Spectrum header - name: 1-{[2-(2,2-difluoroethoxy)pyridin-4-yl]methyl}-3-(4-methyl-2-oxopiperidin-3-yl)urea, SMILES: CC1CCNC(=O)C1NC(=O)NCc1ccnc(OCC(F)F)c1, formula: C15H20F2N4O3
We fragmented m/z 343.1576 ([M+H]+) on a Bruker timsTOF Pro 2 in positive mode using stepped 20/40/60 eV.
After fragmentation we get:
129.103 999 C6H13N2O+
84.081 553 C5H10N+
215.064 211 C9H9F2N2O2+
111.092 72 C6H11N2+
189.084 72 C8H11F2N2O+
133.040 61 C7H5N2O+
151.051 39 C7H7N2O2+
